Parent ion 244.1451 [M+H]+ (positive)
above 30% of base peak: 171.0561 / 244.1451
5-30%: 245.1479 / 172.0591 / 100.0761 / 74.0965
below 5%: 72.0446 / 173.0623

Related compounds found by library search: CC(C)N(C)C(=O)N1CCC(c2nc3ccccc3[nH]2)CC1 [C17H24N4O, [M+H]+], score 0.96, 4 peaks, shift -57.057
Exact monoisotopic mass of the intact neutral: 243.1372
Which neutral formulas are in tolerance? C14H17N3O (+2.7 ppm), C13H22ClNO (-4.8 ppm), C8H19F2N3O3 (-6.7 ppm), C9H17F4N3 (+8.1 ppm); 8 CHNOPSFCl formulas within 10 ppm
What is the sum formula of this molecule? C14H17N3O
Groups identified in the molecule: amide, benzene ring, pyrazole
Which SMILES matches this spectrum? CCN(CC)C(=O)c1c[nH]nc1-c1ccccc1
Which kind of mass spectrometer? Bruker timsTOF Pro 2
CE: 20 eV
CCS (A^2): 154.4
